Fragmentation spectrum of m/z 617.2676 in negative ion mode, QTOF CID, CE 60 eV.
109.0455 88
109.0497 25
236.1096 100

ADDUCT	[2M-H]-
FORMULA	C16H20FNO4
PRECURSOR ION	C32H39F2N2O8-
GROUPS	carboxylic acid; amide; benzene ring; aryl fluoride
NAME	3-[1-(2-fluoro-5-methylphenyl)-N-(oxan-4-yl)formamido]propanoic acid
SMILES	Cc1ccc(F)c(C(=O)N(CCC(=O)O)C2CCOCC2)c1
